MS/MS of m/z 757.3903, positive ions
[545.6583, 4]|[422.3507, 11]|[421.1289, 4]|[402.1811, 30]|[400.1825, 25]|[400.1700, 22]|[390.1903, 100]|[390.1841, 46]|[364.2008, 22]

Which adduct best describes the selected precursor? [2M+Na]+. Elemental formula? C20H25N5O2. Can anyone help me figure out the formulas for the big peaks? 390.1903 C20H25N5NaO2+. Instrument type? Bruker timsTOF Pro 2. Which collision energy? 20 eV. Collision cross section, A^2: 264.4.
